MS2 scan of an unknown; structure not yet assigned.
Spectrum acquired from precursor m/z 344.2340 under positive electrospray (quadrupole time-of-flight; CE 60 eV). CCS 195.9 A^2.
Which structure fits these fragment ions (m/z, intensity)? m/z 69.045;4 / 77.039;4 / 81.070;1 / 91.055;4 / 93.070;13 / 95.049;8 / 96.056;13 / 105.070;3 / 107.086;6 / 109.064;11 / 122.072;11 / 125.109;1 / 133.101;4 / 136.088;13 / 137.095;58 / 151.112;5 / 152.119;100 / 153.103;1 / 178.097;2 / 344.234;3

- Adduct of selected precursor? [M+H]+
- Give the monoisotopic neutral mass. 343.2260
- Write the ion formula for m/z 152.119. C8H14N3+
- Name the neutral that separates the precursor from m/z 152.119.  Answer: C12H16O2
- Which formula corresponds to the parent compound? C20H29N3O2
- Total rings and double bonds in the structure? 8
- Canonical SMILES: CC(C)(C)c1ncc(NC(=O)CC23CC4CC(CC(O)(C4)C2)C3)cn1
